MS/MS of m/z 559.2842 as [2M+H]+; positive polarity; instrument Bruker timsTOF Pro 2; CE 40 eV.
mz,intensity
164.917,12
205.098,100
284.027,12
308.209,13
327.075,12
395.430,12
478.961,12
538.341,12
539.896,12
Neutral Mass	279.1372
Formula	C17H17N3O
